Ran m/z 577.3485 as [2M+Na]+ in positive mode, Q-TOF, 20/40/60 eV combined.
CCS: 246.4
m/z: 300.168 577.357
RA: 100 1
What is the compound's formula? C15H23N3O2. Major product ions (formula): 300.168 C15H23N3NaO2+.
